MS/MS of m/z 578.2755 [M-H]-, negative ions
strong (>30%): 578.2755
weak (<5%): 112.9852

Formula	C34H37N5O4
Instrument	Orbitrap ID-X
Collision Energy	20% (normalized)
